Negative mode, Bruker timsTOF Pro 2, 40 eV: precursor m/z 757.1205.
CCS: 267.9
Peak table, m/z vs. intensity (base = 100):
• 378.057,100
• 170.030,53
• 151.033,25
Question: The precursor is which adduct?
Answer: [2M-H]-
Question: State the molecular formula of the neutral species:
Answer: C18H18ClNO4S
